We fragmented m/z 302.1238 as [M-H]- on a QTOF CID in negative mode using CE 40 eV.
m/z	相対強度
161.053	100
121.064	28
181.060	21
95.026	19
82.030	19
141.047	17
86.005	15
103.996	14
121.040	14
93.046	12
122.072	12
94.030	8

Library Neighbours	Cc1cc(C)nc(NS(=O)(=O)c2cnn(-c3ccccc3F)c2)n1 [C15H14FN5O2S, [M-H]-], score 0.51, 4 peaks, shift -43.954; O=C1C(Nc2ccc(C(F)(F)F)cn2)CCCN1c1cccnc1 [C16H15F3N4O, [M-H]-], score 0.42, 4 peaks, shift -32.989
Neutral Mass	303.1307
Formula	C12H16F3N5O
Groups	amide, tertiary amine, trifluoromethyl
Name	2-{3-cyclopropyl-5H,6H,7H,8H-[1,2,4]triazolo[4,3-a]pyrazin-7-yl}-N-(2,2,2-trifluoroethyl)acetamide
Smiles	FC(F)(F)CNC(=O)CN1CCn2c(nnc2C2CC2)C1
